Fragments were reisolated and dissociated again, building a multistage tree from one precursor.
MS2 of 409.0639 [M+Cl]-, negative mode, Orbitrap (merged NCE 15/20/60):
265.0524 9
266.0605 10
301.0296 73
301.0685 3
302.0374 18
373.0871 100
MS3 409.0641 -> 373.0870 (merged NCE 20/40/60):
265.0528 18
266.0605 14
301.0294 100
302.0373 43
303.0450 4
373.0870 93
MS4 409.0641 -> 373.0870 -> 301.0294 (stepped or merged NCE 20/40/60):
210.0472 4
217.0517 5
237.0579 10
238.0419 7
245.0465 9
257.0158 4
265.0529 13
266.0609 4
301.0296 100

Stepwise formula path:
C18H16Cl2FN4O2- -(ClH)-> C18H15ClFN4O2- -(C4H8O)-> C14H7ClFN4O-
Assigned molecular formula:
C18H16ClFN4O2
What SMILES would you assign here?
Nc1cc2c(Nc3ccc(F)c(Cl)c3)ncnc2cc1OC1CCOC1
